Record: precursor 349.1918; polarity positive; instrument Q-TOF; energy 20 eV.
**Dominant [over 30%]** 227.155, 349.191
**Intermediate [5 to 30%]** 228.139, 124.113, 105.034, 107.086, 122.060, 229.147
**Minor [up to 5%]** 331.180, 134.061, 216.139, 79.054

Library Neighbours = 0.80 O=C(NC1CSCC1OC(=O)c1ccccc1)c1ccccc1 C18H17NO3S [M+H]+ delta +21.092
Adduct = [M+H]+
Formula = C22H24N2O2
Fragments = 228.139 C15H18NO+; 227.155 C15H19N2+; 124.113 C8H14N+; 107.086 C8H11+; 105.034 C7H5O+
Diagnostic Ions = 105.034 = benzoyl
Groups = amide; benzene ring; pyrrolidine
Smiles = O=C(NCC1CC2(CCC2)CN1C(=O)c1ccccc1)c1ccccc1
